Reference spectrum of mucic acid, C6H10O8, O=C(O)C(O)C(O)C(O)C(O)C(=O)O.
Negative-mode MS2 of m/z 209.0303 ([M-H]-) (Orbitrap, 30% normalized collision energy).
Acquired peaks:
57.034 = 16%
59.013 = 16%
71.013 = 16%
75.008 = 3%
85.029 = 100%
89.024 = 10%
103.003 = 3%
129.019 = 4%
133.014 = 13%
191.019 = 5%
209.029 = 12%
